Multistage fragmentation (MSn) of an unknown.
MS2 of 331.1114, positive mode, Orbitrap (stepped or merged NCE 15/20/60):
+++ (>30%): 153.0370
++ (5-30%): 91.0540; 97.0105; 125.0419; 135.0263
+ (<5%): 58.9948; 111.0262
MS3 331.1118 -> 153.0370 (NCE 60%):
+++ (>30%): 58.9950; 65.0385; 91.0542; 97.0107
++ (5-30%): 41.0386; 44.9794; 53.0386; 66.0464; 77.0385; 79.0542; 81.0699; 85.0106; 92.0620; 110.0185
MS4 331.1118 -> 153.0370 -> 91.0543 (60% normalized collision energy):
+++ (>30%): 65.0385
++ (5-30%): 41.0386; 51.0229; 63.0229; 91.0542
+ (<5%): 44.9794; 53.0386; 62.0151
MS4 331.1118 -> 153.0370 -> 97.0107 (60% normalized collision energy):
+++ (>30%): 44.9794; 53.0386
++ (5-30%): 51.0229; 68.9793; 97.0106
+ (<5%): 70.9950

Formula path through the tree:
C17H19N2O3S+ -(C9H10N2O2)-> C8H9OS+ -(CH2OS)-> C7H7+
C17H19N2O3S+ -(C9H10N2O2)-> C8H9OS+ -(C3H4O)-> C5H5S+
{"adduct": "[M+H-H2O]+", "formula": "C17H20N2O4S", "smiles": "CCc1c(C(=O)NNC(=O)C2C3C=CC(C3)C2C(=O)O)csc1C"}
